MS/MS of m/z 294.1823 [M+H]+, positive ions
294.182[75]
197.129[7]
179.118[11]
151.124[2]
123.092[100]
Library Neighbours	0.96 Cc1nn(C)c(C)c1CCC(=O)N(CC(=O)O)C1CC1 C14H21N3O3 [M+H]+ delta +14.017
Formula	C15H23N3O3
Precursor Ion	C15H24N3O3+
Smiles	Cc1nn(C)c(C)c1CC(C)C(=O)N(CC(=O)O)C1CC1
Instrument	Bruker timsTOF Pro 2
Collision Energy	20 eV
Ccs	162.4
